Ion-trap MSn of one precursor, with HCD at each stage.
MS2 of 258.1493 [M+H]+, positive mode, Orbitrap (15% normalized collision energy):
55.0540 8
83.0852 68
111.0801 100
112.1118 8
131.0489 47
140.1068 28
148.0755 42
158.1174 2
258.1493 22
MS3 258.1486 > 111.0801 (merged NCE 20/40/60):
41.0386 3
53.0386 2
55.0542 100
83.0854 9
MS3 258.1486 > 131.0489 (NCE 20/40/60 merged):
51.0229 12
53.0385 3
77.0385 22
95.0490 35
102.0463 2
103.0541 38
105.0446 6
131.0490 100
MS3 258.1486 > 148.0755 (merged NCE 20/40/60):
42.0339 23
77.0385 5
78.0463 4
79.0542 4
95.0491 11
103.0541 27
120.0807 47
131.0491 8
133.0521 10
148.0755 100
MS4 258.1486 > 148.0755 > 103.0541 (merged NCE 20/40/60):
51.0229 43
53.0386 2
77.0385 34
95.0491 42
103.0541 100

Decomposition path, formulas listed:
C16H20NO2+ -(C9H9NO)-> C7H11O+
C16H20NO2+ -(C7H13NO)-> C9H7O+
C16H20NO2+ -(C7H10O)-> C9H10NO+ -(CH3NO)-> C8H7+
What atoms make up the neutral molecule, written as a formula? C16H19NO2
Annotation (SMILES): C1C(C(=O)NCc2coc3ccccc23)CC1(C)C
